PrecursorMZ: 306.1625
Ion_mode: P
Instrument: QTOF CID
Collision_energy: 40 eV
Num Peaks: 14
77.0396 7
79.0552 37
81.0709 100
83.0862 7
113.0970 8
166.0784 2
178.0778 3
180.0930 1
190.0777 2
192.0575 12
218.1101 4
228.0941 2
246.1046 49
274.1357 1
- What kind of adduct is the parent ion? [M+H]+
- Formula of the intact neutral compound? C16H20FN3O2
- Assigned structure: COCCC1(C(=O)Nc2nc3cc(F)ccc3n2C)CCC1
